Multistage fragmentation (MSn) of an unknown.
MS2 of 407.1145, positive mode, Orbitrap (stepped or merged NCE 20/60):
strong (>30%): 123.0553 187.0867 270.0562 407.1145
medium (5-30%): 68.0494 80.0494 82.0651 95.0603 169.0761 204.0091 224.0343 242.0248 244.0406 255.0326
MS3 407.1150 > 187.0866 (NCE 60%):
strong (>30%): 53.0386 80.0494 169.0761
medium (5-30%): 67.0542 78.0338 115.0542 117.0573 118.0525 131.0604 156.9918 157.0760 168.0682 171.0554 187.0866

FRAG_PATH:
C19H18F3N4OS+ -(C8H7F3N2S)-> C11H11N2O+
Adduct	[M+H]+
Formula	C19H17F3N4OS
Smiles	NC(=O)c1cnccc1N1CCC(c2nc3cc(C(F)(F)F)ccc3s2)CC1
